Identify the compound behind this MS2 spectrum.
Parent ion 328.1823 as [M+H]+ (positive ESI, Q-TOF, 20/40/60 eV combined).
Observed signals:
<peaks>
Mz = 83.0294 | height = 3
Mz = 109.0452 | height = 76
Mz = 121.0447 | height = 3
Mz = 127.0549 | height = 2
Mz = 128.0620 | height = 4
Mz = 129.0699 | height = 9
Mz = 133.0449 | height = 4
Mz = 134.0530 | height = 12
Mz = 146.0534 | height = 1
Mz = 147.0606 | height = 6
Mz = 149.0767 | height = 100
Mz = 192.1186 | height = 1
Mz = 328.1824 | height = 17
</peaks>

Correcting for [M+H]+, the parent compound comes out at 328.1823 - 1.0073 = 327.1750 Da.
Mass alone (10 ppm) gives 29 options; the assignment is C19H22FN3O, error +1.0 ppm, RDBE 10.
Product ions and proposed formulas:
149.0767 C10H10F+, loss of C9H13N3O
147.0606 C10H8F+, loss of C9H15N3O
134.0530 C9H7F+, loss of C10H16N3O
133.0449 C9H6F+, loss of C10H17N3O
129.0699 C10H9+, loss of C9H14FN3O
109.0452 C7H6F+, loss of C12H17N3O; fluorobenzyl
Observed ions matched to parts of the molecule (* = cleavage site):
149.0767 *C(c1ccc(F)cc1)C1CC1
147.0606 *C(c1ccc(F)cc1)C1CC1
129.0699 *c1ccc(C(*)C2CC2)cc1
109.0452 *C(*)c1ccc(F)cc1
Answer: C19H22FN3O, CN(CC(=O)NCc1cccnc1)C(c1ccc(F)cc1)C1CC1
